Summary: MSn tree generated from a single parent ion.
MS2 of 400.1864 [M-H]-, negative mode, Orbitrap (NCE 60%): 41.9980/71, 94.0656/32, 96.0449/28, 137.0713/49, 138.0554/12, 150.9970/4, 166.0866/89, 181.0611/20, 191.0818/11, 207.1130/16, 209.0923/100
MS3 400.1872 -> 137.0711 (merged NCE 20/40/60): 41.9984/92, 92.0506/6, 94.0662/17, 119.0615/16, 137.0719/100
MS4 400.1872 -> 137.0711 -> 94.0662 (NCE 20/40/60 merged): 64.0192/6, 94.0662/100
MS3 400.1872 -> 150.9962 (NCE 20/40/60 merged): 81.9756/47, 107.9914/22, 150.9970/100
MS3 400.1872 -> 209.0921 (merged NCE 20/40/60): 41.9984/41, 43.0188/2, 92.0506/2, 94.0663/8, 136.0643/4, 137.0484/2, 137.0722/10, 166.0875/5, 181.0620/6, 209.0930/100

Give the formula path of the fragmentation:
C21H26N3O5- -(C14H17NO4)-> C7H9N2O- -(CHNO)-> C6H8N-
C21H26N3O5- -(C11H13NO2)-> C10H13N2O3-
Question: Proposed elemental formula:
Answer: C21H27N3O5
Question: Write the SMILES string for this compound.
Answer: CCOC(=O)c1c(C)[nH]c(C(=O)N2CCCC(C(=O)NCc3ccco3)C2)c1C
Question: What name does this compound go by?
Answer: ETHYL 5-(3-{[(FURAN-2-YL)METHYL]CARBAMOYL}PIPERIDINE-1-CARBONYL)-2,4-DIMETHYL-1H-PYRROLE-3-CARBOXYLATE
